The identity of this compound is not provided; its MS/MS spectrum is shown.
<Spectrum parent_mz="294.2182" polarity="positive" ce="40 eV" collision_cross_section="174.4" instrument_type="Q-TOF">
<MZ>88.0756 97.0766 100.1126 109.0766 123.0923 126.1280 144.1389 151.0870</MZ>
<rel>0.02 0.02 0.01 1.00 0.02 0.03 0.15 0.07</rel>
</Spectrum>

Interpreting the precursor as [M+H]+ gives M = 294.2182 - 1.0073, i.e. 293.2109 Da.
Got 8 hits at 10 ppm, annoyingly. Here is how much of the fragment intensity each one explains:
C13H28FN3O3 -1.9 ppm, 16%
C16H27N3O2 +2.0 ppm, 100%
C14H32NO3P -3.6 ppm, 16%
C9H24FN9O +7.3 ppm, 18%
Of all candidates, C16H27N3O2 explains the product ions best (+2.0 ppm, RDBE 5).
The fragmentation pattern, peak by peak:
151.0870 C8H11N2O+, loss of C8H17NO
144.1389 C8H18NO+, loss of C8H10N2O
109.0766 C6H9N2+, loss of C10H19NO2
Fragmentation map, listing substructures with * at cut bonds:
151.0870 *C(=O)CCc1cnn(C)c1C
144.1389 *N1CCCOC(C(C)C)C1
109.0766 *Cc1cnn(C)c1C
Result: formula C16H27N3O2, SMILES Cc1c(CCC(=O)N2CCCOC(C(C)C)C2)cnn1C
